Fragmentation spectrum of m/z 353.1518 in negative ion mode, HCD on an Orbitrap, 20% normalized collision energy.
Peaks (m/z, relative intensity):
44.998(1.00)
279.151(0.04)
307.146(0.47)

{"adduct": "[M+HCOO]-", "formula": "C16H21FN2O3", "smiles": "Cc1ccc(CNC(=O)CN2CCCCC(O)C2=O)cc1F"}
